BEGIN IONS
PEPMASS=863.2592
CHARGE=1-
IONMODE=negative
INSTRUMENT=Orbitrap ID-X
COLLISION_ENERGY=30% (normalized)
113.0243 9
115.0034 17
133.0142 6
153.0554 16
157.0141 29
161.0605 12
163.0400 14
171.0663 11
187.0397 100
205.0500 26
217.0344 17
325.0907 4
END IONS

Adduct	[M-H]-
Formula	C40H48O21
Smiles	c1cc(OC2OC(CO)C(O)C(O)C2O)ccc1COC(=O)C1(CC(C)C)CC(=O)OC(C(=O)O)CC(=O)OCC2OC(O1)C(OC(=O)C=Cc1ccc(O)cc1)C(O)C2O
